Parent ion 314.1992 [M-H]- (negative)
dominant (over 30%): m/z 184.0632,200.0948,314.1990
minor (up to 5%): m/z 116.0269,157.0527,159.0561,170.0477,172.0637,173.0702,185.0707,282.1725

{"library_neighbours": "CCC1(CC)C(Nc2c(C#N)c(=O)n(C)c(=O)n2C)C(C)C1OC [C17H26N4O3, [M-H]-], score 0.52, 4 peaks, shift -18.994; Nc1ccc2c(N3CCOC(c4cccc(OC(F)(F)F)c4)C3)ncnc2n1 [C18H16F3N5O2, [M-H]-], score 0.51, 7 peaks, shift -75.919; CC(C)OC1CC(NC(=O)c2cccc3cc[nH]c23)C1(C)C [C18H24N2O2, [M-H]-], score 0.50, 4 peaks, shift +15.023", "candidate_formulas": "C17H25N5O (+1.8 ppm), C14H26FN5O2 (-1.8 ppm), C17H33NS2 (+3.3 ppm), C15H30N3O2P (-3.4 ppm), C16H30ClN3O (-4.0 ppm); 10 CHNOPSFCl formulas within 10 ppm", "formula": "C17H25N5O", "smiles": "CCC1(CC)C(OC)CC1N(C)c1ncnc2nc(N)ccc12", "name": "N4-(2,2-diethyl-3-methoxycyclobutyl)-N4-methylpyrido[2,3-d]pyrimidine-4,7-diamine", "instrument": "Bruker timsTOF Pro 2", "collision_energy": "stepped 20/40/60 eV", "ccs": "181.1"}
